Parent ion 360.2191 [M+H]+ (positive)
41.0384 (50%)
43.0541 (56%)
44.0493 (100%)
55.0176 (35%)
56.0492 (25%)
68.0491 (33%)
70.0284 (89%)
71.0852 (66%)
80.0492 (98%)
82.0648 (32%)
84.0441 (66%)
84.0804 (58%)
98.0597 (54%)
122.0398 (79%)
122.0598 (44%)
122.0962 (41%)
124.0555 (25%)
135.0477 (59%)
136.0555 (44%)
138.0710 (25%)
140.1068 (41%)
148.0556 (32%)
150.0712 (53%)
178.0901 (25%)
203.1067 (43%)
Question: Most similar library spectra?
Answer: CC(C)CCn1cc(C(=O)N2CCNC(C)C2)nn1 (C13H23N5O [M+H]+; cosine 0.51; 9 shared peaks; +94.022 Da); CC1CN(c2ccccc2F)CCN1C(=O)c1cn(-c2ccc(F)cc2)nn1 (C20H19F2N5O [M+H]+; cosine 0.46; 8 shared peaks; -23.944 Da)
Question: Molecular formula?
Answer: C19H26FN5O
Question: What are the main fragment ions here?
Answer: 135.0477 C8H6FN+, 122.0398 C7H5FN+, 84.0804 C5H10N+, 84.0441 C4H6NO+, 80.0492 C5H6N+, 71.0852 C5H11+, 70.0284 C3H4NO+, 44.0493 C2H6N+
Question: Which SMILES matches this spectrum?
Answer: CC(C)CCn1cc(C(=O)N2CCN(c3cccc(F)c3)CC2C)nn1
Question: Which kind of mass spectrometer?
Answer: Orbitrap ID-X
Question: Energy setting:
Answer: NCE 60%
